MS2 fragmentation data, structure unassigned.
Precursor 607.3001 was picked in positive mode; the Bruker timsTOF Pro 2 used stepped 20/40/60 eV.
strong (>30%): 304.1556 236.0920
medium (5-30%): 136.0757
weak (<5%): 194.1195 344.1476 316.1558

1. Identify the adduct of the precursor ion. [2M+H]+
2. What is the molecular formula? C17H21NO4
3. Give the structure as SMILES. COc1ccc(N2CC(C(=O)OC(C)C3CC3)CC2=O)cc1
